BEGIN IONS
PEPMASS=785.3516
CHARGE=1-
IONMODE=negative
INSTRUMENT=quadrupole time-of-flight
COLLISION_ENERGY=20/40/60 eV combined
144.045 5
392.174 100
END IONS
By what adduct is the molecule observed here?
[2M-H]-
Candidate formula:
C21H23N5O3
Molecular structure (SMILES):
Cc1c(C2C(CNC(=O)c3cccc4ccc(O)nc34)CC(=O)N2C)cnn1C
